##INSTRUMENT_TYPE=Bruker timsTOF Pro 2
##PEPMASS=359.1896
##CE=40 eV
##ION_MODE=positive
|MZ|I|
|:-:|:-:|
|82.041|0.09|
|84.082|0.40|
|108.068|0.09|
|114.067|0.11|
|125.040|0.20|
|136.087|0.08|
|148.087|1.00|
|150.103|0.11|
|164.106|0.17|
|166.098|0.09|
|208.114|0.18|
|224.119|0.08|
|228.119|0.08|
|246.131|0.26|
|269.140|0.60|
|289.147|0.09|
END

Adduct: [M+H]+
Formula: C16H24F2N4O3
Fragments: 269.140 C12H18FN4O2+; 246.131 C12H18F2NO2+; 208.114 C9H16F2NO2+; 148.087 C8H10N3+; 84.082 C5H10N+
Smiles: COCc1n[nH]c(C2CCCCN2C(=O)C(F)(F)C2(O)CCCC2)n1
